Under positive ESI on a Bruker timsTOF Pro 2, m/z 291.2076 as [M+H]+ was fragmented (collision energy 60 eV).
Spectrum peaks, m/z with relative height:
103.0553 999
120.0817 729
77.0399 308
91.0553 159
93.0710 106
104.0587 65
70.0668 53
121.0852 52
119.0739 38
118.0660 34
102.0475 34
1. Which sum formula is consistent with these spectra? C17H26N2O2
2. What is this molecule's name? 2-amino-1-[3-(2-methylpropoxy)pyrrolidin-1-yl]-3-phenylpropan-1-one
3. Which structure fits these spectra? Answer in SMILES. CC(C)COC1CCN(C(=O)C(N)Cc2ccccc2)C1
